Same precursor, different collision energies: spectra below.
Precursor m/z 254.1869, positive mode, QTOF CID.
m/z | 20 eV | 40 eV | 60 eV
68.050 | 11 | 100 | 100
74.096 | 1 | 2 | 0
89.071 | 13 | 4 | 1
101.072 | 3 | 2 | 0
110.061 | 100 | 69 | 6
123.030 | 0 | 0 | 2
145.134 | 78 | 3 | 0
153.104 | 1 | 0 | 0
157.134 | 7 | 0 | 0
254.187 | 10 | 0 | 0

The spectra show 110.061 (C6H8NO+) as the strongest signal at low energy, with 68.050 (C4H6N+) taking its place at high energy.
Question: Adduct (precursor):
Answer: [M+H]+
Question: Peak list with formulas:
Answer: 145.134 C7H17N2O+; 110.061 C6H8NO+; 89.071 C3H9N2O+; 68.050 C4H6N+
Question: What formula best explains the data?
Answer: C13H23N3O2
Question: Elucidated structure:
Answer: Cc1noc(C)c1CN(C)CC(=O)NC(C)(C)C
Question: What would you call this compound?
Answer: N-tert-butyl-2-{[(3,5-dimethyl-1,2-oxazol-4-yl)methyl](methyl)amino}acetamide
